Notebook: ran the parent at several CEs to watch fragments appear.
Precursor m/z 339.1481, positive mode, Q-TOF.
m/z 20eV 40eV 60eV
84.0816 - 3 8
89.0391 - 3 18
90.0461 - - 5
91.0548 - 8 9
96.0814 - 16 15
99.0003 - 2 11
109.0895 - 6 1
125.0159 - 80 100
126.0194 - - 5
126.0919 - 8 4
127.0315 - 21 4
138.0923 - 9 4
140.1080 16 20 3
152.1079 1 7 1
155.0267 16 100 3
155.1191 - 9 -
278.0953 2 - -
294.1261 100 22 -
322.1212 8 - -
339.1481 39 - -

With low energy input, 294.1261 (C16H21ClNO2+) is the prominent product ion; with high energy input, 125.0159 (C7H6Cl+) is.
Which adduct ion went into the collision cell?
[M+H]+
Write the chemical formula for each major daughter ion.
294.1261 C16H21ClNO2+, 155.0267 C8H8ClO+, 140.1080 C8H14NO+, 127.0315 C7H8Cl+, 125.0159 C7H6Cl+, 99.0003 C5H4Cl+, 96.0814 C6H10N+, 89.0391 C7H5+
What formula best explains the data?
C17H23ClN2O3
Output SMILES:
Cc1c(Cl)cccc1OCC(=O)N1CCCC(CCC(N)=O)C1
Compound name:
3-{1-[2-(3-chloro-2-methylphenoxy)acetyl]piperidin-3-yl}propanamide
